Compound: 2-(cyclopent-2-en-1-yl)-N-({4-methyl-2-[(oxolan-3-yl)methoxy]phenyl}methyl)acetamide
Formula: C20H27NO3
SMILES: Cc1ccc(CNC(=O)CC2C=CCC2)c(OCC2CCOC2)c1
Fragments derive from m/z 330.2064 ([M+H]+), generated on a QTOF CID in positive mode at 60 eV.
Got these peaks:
s (> 30 %): 172.0887; 157.0653; 146.0725; 135.0808; 129.0700; 105.0703; 91.0544; 79.0543 | m (5–30 %): 171.0810; 159.0802; 133.1012; 128.0628; 115.0540; 107.0859; 83.0492; 77.0385
